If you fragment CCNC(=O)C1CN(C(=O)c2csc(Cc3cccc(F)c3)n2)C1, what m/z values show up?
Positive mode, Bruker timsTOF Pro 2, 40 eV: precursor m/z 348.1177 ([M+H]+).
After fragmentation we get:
m/z | abundance
----- | -----
100.0763 | 5
109.0455 | 2
130.0866 | 2
152.0096 | 17
192.0283 | 3
219.0388 | 2
220.0236 | 100
238.0337 | 5
